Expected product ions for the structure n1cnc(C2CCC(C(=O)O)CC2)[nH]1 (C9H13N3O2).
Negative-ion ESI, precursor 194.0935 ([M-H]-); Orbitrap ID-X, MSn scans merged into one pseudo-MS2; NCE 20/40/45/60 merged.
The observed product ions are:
major, 30-100%: 150.1034 [C8H12N3-], 194.0928 [C9H12N3O2-]
moderate, 5-30%: 148.0878 [C8H10N3-], 107.0488 [C5H5N3-], 120.0566 [C6H6N3-], 81.0331 [C3H3N3-], 94.0409 [C4H4N3-]
minor, 0-5%: 41.0143, 82.0409 [C3H4N3-], 176.0825 [C9H10N3O-]
